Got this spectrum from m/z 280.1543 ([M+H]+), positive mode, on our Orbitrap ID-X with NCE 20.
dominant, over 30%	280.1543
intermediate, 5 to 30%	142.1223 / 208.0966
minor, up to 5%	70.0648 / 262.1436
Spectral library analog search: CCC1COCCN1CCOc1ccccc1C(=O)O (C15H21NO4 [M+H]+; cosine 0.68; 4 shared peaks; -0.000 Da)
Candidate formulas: C15H21NO4 (-0.1 ppm), C8H21N7O2S (-2.6 ppm), C10H22ClN5O2 (+2.9 ppm), C16H17N5 (-4.9 ppm); 9 CHNOPSFCl formulas within 5 ppm
State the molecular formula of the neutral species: C15H21NO4
What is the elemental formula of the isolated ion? C15H22NO4+
Major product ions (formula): 208.0966 C11H14NO3+; 142.1223 C8H16NO+
Q: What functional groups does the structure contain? carboxylic acid, tertiary amine, benzene ring, morpholine
Putative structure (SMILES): N1(CCOc2cccc(C(=O)O)c2)CCOCC1CC
